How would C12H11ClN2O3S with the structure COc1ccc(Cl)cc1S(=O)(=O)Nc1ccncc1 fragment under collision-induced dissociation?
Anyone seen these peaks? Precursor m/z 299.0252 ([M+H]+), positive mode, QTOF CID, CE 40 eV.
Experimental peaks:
MZ <- c(299.026, 284.002, 219.033, 203.038, 157.007, 125.988, 113.016, 111.000, 110.048, 96.044, 94.053, 93.045, 93.034, 77.039, 67.042)
ab <- c(3, 4, 13, 4, 10, 3, 7, 21, 3, 4, 100, 12, 3, 16, 22)
label <- c("C12H12ClN2O3S+", "C11H9ClN2O3S+", NA, NA, "C5H5N2O2S+", NA, "C6H6Cl+", "C6H4Cl+", NA, NA, "C5H6N2+", "C5H5N2+", "C6H5O+", "C6H5+", NA)
